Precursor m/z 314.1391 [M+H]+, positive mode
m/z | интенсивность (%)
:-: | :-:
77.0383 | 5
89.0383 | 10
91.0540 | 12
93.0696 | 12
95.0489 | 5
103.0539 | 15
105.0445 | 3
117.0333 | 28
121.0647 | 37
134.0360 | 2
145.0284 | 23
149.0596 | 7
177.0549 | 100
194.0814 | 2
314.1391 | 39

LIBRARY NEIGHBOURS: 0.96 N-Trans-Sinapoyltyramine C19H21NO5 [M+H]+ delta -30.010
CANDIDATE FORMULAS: C18H19NO4 (+1.3 ppm), C12H25Cl2N3O2 (-1.8 ppm), C16H21F2NOS (+2.0 ppm), C15H20FNO5 (-2.3 ppm); 16 CHNOPSFCl formulas within 5 ppm
FORMULA: C18H19NO4
FRAGMENTS: 177.0549 C10H9O3+, 145.0284 C9H5O2+, 121.0647 C8H9O+, 117.0333 C8H5O+, 103.0539 C8H7+
CLASS: Methoxyphenols
SMILES: COc1cc(C=CC(=O)NCCc2ccc(O)cc2)ccc1O
NAME: N-trans-Feruloyltyramine
INSTRUMENT: Orbitrap ID-X
COLLISION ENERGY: stepped or merged NCE 20/30/60
